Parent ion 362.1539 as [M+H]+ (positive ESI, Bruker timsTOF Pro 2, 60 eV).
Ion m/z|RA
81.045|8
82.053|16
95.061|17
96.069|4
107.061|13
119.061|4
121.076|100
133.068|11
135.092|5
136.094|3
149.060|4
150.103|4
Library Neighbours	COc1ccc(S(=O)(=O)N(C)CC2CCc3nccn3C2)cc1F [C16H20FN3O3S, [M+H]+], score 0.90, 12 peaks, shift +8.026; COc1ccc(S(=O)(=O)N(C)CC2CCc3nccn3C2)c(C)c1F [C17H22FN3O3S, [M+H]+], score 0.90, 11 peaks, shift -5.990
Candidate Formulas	C12H29Cl2N5OS (-1.0 ppm), C18H23N3O3S (+1.7 ppm), C18H23F4NS (-5.8 ppm); 77 CHNOPSFCl formulas within 10 ppm
Formula	C18H23N3O3S
Fragments	150.103 C8H12N3+, 135.092 C8H11N2+, 121.076 C7H9N2+, 119.061 C7H7N2+, 107.061 C6H7N2+, 95.061 C5H7N2+, 82.053 C4H6N2+, 81.045 C4H5N2+
Smiles	CC1Cc2cc(S(=O)(=O)N(C)CC3CCc4nccn4C3)ccc2O1
